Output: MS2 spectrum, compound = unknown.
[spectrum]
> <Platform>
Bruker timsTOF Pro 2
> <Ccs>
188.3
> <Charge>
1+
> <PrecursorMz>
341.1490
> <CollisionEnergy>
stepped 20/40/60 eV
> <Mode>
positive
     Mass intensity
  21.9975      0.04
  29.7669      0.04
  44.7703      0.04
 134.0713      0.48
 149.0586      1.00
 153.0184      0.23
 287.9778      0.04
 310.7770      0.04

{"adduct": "[M+H]+", "neutral_mass": "340.1423", "formula": "C19H20N2O4", "rdbe": "11", "smiles": "CNC(=O)C1CN(Cc2ccc3c(c2)OCCO3)c2ccccc2O1"}
